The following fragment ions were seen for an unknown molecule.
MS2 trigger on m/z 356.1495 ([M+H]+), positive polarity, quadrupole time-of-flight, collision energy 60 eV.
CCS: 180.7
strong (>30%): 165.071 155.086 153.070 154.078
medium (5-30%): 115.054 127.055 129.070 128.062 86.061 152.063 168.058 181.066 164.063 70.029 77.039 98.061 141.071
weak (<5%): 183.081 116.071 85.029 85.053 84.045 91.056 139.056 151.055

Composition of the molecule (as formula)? C20H21NO5. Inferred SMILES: O=C(O)CC1COCCN1C(=O)COc1ccccc1-c1ccccc1.
